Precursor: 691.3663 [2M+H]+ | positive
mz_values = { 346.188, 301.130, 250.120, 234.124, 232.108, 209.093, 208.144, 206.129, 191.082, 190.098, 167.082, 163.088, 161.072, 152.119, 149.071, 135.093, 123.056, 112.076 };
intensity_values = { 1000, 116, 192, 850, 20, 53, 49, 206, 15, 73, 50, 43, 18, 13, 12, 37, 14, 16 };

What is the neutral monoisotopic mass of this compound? 345.1801
Empirical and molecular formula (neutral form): C17H23N5O3
Elucidated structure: CCN1C(=O)CC(C(=O)Nc2c(C)noc2C)C1c1cnn(C)c1C
Instrument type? Bruker timsTOF Pro 2
Energy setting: 20/40/60 eV combined
Collision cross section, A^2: 255.0
